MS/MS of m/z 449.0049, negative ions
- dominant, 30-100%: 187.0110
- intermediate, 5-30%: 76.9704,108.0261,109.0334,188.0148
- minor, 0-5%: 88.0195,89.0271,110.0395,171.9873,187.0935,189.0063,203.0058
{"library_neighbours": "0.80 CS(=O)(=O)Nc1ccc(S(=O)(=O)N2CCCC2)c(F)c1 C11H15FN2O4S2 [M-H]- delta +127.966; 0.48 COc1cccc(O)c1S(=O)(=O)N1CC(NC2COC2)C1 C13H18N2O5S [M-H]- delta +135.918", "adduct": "[M-H]-", "candidate_formulas": "C16H16ClFN2O6S2 (-0.1 ppm), C18H7FN8O2S2 (+1.0 ppm), C11H13F6O10P (-6.4 ppm); 425 CHNOPSFCl formulas within 10 ppm", "formula": "C16H16ClFN2O6S2", "fragments": "171.9873 C6H3FNO2S-, 108.0261 C6H3FN-, 88.0195 C6H2N-, 76.9704 CHO2S-", "rdbe": "9", "name": "N-(8-chloro-3,4-dihydro-2H-1,5-benzodioxepin-7-yl)-2-fluoro-4-methanesulfonamidobenzene-1-sulfonamide", "smiles": "O=S(C)(=O)Nc1ccc(S(=O)(=O)Nc2cc3c(cc2Cl)OCCCO3)c(F)c1", "instrument": "Bruker timsTOF Pro 2", "collision_energy": "60 eV", "ccs": "183.1"}
